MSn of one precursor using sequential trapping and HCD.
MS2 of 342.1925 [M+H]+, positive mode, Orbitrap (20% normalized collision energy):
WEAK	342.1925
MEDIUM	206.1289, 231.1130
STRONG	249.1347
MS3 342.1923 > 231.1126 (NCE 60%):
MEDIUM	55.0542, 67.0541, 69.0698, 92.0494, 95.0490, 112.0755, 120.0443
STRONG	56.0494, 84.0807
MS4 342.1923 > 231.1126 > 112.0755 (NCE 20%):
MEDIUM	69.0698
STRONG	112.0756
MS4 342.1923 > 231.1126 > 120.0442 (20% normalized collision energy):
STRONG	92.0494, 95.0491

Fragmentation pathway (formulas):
C18H24N5O2+ -(C5H9N3)-> C13H15N2O2+ -(C7H5NO)-> C6H10NO+
C18H24N5O2+ -(C5H9N3)-> C13H15N2O2+ -(C6H9NO)-> C7H6NO+
Question: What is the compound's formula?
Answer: C18H23N5O2
Question: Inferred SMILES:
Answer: CN(C(=O)C1CCCN(C(=O)Nc2ccccc2)C1)c1cnn(C)c1
